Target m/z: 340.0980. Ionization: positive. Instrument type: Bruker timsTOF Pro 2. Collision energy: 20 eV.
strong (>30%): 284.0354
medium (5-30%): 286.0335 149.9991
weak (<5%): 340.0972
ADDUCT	[M+Na]+
FORMULA	C17H19NO3S
NEUTRAL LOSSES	C4H8 (butene) to 284.0354
SMILES	CC(C)(C)OC(=O)C(NC(=O)c1cccs1)c1ccccc1
